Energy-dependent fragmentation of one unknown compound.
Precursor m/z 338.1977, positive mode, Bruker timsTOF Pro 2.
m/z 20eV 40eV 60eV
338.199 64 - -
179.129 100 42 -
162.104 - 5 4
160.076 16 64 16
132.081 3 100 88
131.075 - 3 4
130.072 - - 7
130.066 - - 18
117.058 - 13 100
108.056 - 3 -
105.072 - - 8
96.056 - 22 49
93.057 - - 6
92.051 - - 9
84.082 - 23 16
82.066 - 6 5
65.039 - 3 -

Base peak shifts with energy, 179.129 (C9H15N4+) first, then 117.058 (C8H7N+) at the top of the ramp.
The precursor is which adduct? [M+H]+
Suggest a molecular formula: C19H23N5O
Annotated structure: O=C(C1CCCc2cccnc21)N1CCC(Nc2cccnn2)CC1
